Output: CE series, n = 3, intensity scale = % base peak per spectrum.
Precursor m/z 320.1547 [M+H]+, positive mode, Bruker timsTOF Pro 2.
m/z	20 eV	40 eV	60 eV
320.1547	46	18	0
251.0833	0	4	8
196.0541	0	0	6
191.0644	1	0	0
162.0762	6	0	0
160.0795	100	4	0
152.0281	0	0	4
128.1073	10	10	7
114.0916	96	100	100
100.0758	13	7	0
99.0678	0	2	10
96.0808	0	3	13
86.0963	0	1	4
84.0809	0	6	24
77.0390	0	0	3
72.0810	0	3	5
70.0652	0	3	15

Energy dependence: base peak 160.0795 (C7H14NOS+) at low CE -> 114.0916 (C6H12NO+) at high CE.
1. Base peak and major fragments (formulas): 160.0795 C7H14NOS+, 128.1073 C7H14NO+, 114.0916 C6H12NO+, 100.0758 C5H10NO+, 96.0808 C6H10N+, 84.0809 C5H10N+, 70.0652 C4H8N+
2. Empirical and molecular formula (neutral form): C15H21N5OS
3. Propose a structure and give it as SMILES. Cc1ccc(-n2nnnc2SCCN2CCOC(C)C2)cc1
